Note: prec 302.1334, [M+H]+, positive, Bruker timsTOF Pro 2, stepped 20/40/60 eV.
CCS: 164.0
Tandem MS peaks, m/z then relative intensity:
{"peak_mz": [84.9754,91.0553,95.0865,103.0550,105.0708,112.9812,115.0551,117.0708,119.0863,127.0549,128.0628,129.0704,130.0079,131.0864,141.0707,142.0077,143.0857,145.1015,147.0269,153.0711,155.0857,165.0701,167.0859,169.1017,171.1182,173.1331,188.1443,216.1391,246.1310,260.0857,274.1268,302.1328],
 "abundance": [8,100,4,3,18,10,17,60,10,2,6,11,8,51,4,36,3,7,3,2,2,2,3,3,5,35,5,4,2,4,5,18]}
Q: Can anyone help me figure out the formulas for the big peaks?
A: 131.0864 C10H11+, 117.0708 C9H9+, 91.0553 C7H7+
Q: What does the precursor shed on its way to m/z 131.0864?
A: C6H9N3OS
Q: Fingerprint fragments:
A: 91.0553 = benzyl/tropylium
Q: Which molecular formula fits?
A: C16H19N3OS
Q: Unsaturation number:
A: 9
Q: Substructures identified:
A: amide; benzene ring; pyrrolidine
Q: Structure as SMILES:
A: CCC(c1ccccc1)C1CCCN1C(=O)c1csnn1
